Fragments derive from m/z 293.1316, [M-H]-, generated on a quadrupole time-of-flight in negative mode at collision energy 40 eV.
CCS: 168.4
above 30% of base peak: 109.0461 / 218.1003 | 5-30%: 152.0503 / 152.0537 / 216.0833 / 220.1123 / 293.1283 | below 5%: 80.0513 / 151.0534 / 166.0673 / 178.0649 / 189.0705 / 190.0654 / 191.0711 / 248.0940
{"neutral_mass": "294.1380", "precursor_ion": "C15H18FN2O3-", "fragments": "218.1003 C13H13FNO-, 216.0833 C13H11FNO-, 152.0537 C8H7FNO-, 109.0461 C7H6F-", "neutral_losses": "C2H5NO2 (glycine) to 218.1003", "formula": "C15H19FN2O3", "smiles": "Cc1cc(C(=O)N2CCC(C)(NCC(=O)O)C2)ccc1F"}
